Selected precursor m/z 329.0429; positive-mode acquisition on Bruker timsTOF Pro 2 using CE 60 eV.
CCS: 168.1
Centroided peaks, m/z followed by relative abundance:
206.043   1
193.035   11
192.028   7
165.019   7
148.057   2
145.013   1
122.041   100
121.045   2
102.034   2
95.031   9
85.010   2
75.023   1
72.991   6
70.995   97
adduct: [M+H]+
neutral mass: 328.0352
precursor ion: C13H14FN2O3S2+
fragments: 192.028 C10H7FNS+, 95.031 C6H4F+
formula: C13H13FN2O3S2
rdbe: 8
groups: amide; benzene ring; thiazole; aryl fluoride
smiles: CNC(=O)CS(=O)(=O)Cc1csc(-c2ccc(F)cc2)n1
name: 2-{[2-(4-fluorophenyl)-1,3-thiazol-4-yl]methanesulfonyl}-N-methylacetamide
